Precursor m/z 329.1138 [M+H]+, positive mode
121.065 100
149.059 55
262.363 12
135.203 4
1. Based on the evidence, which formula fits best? C17H16N2O5
2. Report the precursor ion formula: C17H17N2O5+
3. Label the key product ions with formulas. 149.059 C9H9O2+, 121.065 C8H9O+
4. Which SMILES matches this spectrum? O=C(NC(C(=O)O)c1ccc2c(c1)CCO2)c1cc(C2CC2)no1
5. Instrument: Bruker timsTOF Pro 2
6. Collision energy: 20/40/60 eV combined
7. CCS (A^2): 263.5
